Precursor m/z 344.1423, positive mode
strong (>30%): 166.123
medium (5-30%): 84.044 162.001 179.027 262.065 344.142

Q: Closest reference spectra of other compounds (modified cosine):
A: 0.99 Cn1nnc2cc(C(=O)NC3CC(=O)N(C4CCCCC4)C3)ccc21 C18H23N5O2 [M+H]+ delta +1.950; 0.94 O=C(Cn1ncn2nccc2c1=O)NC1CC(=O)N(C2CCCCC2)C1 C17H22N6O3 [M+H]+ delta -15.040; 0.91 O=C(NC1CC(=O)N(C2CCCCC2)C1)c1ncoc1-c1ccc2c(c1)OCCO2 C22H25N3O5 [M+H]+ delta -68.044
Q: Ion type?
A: [M+H]+
Q: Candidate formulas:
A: C10H25N5O4S2 (+0.7 ppm), C18H21N3O2S (-1.2 ppm), C15H19F2N3O4 (+1.9 ppm), C13H21F4N3OS (+2.6 ppm); 28 CHNOPSFCl formulas within 5 ppm
Q: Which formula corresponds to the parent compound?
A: C18H21N3O2S
Q: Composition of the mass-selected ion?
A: C18H22N3O2S+
Q: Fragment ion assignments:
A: 179.027 C8H7N2OS+, 166.123 C10H16NO+, 162.001 C8H4NOS+
Q: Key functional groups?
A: amide; lactam; pyridine; thiophene
Q: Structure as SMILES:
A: O=C(NC1CC(=O)N(C2CCCCC2)C1)c1cnc2ccsc2c1
Q: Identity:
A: N-(1-cyclohexyl-5-oxopyrrolidin-3-yl)thieno[3,2-b]pyridine-6-carboxamide
Q: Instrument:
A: Orbitrap ID-X
Q: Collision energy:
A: NCE 20
